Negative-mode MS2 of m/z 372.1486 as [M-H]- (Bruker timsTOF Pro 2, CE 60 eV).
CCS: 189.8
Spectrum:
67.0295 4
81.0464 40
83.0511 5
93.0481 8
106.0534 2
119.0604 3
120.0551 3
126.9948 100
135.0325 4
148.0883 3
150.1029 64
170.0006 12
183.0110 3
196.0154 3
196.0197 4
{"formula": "C20H24ClN3O2", "groups": "amide; benzene ring; piperidine; pyrazole; aryl chloride", "smiles": "O=C(c1cc(Cl)ccc1OC1CCCC1)N1CCCC(c2ccn[nH]2)C1", "name": "1-[5-chloro-2-(cyclopentyloxy)benzoyl]-3-(1H-pyrazol-5-yl)piperidine"}
